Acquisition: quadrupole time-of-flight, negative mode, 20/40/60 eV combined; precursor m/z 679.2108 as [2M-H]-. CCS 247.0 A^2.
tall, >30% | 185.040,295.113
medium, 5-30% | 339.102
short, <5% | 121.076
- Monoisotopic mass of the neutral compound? 340.1093
- Identify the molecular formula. C15H20N2O5S
- Composition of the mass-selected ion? C30H39N4O10S2-
- How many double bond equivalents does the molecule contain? 7
- What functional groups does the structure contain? carboxylic acid, amide, sulfonamide, benzene ring
- Structure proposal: CNS(=O)(=O)c1cccc(NC(=O)C(C(=O)O)C2CCCC2)c1
